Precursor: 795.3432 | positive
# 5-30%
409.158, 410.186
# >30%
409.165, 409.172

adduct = [2M+Na]+
formula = C20H26N4O2S
rdbe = 10
instrument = Bruker timsTOF Pro 2
collision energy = 40 eV
ccs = 277.6
